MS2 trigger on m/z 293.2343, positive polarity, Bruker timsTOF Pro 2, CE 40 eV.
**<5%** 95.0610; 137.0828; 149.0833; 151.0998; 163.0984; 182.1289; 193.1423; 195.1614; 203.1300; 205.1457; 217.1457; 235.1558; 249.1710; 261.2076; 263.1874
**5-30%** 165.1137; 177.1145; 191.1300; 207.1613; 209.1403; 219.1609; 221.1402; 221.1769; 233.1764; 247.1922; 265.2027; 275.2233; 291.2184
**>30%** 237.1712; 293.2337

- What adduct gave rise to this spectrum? [M+H]+
- State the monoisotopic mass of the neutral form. 292.2263
- Candidate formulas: C13H29FN4O2 (-1.5 ppm), C16H28N4O (+2.4 ppm), C14H33N2O2P (-3.2 ppm), C9H25FN10 (+7.7 ppm), C13H32N4OS (-9.1 ppm); 7 CHNOPSFCl formulas within 10 ppm
- Give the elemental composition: C16H28N4O
- What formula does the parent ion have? C16H29N4O+
- MS2 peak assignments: 275.2233 C16H27N4+; 265.2027 C14H25N4O+; 247.1922 C14H23N4+; 237.1712 C12H21N4O+; 221.1769 C12H21N4+; 221.1402 C11H17N4O+; 209.1403 C10H17N4O+; 207.1613 C11H19N4+
- What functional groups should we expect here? alcohol; piperidine; pyrimidine
- Structure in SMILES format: CCCCN(CC)c1cc(N2CCCC(CO)C2)ncn1
